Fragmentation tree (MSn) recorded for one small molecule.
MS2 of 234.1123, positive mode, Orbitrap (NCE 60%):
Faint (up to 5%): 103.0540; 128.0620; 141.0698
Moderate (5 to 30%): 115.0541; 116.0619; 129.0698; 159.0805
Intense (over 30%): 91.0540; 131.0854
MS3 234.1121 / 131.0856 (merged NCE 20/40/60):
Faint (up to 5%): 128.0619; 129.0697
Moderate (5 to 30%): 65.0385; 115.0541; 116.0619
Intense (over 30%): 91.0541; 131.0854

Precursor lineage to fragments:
C13H16NO3+, minus C3H5NO3 gives C10H11+
Q: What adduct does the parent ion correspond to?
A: [M+H]+
Q: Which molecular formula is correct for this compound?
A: C13H15NO3
Q: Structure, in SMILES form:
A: CN1CCC(Cc2ccccc2)(C(=O)O)C1=O
